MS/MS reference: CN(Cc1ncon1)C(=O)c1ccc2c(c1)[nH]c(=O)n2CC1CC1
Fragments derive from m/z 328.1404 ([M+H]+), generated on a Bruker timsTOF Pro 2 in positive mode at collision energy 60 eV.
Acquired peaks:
133.040 100; 105.045 50; 161.035 50; 146.048 6; 78.034 5; 118.053 3
Ion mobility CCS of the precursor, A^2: 181.2
